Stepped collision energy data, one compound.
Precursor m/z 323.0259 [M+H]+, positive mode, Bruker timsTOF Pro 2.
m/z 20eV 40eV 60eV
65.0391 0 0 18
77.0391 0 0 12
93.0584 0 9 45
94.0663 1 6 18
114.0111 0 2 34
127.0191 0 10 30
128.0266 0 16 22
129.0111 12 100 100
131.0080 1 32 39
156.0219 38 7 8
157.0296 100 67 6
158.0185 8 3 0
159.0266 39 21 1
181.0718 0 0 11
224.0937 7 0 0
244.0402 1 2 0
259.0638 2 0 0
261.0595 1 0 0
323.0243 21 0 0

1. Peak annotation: 156.0219 C7H7ClNO+, 128.0266 C6H7ClN+, 114.0111 C5H5ClN+, 94.0663 C6H8N+, 93.0584 C6H7N+, 77.0391 C6H5+
2. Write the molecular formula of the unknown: C14H11ClN2O3S
3. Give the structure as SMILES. COc1ccc(Cl)c(NS(=O)(=O)c2ccccc2C#N)c1
